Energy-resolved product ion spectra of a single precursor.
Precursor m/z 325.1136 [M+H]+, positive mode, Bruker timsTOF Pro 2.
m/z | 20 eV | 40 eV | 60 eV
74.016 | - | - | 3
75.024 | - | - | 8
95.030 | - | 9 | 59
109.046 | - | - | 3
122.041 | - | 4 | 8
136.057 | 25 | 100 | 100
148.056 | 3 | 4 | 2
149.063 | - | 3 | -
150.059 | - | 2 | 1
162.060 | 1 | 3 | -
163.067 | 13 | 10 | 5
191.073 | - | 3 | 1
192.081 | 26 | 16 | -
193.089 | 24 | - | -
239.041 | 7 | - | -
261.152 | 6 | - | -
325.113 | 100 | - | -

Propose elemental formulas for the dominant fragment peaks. 193.089 C9H10FN4+, 95.030 C6H4F+. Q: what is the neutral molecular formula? C14H17FN4O2S. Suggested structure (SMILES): C=CCCCS(=O)(=O)Nc1nnn(-c2ccc(F)cc2)c1C.
